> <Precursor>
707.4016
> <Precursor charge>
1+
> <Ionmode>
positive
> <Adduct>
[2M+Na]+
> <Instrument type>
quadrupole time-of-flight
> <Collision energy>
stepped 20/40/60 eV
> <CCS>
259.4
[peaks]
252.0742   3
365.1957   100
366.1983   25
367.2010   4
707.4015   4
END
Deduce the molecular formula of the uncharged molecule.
C19H26N4O2
Assign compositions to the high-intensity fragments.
365.1957 C19H26N4NaO2+; 252.0742 C12H11N3NaO2+
Deduced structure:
COc1ccc(-n2ccc(CNC(=O)N3CCCCCCC3)n2)cc1
